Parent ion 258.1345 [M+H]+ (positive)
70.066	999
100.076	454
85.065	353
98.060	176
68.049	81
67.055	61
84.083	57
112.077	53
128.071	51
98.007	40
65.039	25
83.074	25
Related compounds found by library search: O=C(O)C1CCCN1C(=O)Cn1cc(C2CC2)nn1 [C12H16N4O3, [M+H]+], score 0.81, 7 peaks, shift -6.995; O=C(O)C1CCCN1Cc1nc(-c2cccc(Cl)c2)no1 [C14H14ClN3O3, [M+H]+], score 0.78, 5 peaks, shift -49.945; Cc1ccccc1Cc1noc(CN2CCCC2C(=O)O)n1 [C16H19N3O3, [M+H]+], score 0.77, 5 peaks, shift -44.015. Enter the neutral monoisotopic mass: 257.1263. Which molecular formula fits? C12H19NO5. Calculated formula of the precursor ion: C12H20NO5+. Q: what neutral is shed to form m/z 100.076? C7H10O4. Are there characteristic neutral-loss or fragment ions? 70.066 = pyrrolinium (proline/pyrrolidine immonium). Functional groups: carboxylic acid, amide, pyrrolidine. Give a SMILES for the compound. O=C(O)C1CCCN1C(=O)COCC1CCCO1. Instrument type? Bruker timsTOF Pro 2. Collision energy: 60 eV. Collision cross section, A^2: 155.3.
